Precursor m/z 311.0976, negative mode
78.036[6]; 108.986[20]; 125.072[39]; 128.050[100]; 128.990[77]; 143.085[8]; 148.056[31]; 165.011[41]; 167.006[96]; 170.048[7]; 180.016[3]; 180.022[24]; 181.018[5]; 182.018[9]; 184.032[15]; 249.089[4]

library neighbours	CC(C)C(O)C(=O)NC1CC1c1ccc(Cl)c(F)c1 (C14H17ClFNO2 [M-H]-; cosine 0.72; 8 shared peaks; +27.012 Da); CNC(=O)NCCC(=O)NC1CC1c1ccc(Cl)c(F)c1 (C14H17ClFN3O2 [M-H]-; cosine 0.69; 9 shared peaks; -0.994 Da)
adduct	[M-H]-
candidate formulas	C15H18ClFN2O2 (+2.5 ppm), C11H11F3N8 (-3.2 ppm), C9H21N4O4PS (+8.9 ppm), C10H16ClF3N6 (-9.1 ppm); 49 CHNOPSFCl formulas within 10 ppm
formula	C15H18ClFN2O2
fragments	167.006 C9H5ClF-, 148.056 C9H7FN-, 128.990 C6H3ClF-, 128.050 C9H6N-, 125.072 C6H9N2O-
smiles	O=C(NC1CCOCC1)NC1CC1c1ccc(Cl)c(F)c1
instrument	Bruker timsTOF Pro 2
collision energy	40 eV
ccs	175.5
